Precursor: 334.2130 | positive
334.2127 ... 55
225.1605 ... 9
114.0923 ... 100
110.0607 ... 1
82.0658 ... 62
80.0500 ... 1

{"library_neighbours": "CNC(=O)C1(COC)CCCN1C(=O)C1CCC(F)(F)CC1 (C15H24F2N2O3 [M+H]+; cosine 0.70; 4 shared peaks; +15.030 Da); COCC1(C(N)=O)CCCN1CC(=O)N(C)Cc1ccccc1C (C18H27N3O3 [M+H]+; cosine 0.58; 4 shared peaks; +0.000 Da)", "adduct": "[M+H]+", "formula": "C18H27N3O3", "precursor_ion": "C18H28N3O3+", "smiles": "COC1CC(C(=O)N2CCC(Oc3cc(C)ccn3)CC2)N(C)C1", "instrument": "Bruker timsTOF Pro 2", "collision_energy": "stepped 20/40/60 eV", "ccs": "186.7"}
